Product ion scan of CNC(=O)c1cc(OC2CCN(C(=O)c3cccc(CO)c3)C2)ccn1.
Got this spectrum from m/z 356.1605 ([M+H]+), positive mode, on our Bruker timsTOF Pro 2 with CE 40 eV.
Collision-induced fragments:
89.039 168
94.030 133
107.050 112
119.050 136
122.024 61
135.045 999
135.056 460
153.068 191
204.102 129
205.110 25
240.065 26
269.094 34
270.095 27
